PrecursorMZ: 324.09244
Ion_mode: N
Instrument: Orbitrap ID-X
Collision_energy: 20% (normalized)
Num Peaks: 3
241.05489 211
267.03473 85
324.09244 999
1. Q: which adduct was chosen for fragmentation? [M-H]-
2. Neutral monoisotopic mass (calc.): 325.0997
3. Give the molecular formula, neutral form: C16H15N5OS
4. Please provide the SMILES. O=C(CNc1nc(-c2ccccn2)nc2sccc12)NC1CC1
